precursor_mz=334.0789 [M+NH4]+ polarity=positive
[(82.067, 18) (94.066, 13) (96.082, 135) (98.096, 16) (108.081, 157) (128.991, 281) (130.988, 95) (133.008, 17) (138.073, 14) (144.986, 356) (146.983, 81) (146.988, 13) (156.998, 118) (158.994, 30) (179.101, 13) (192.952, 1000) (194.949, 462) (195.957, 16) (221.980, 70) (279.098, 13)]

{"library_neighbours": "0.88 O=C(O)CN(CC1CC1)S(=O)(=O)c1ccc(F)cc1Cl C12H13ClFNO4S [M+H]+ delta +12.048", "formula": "C13H14ClFN2O2S", "smiles": "N#CCCN(CC1CC1)S(=O)(=O)c1ccc(F)cc1Cl", "instrument": "Bruker timsTOF Pro 2", "collision_energy": "40 eV", "ccs": "171.1"}
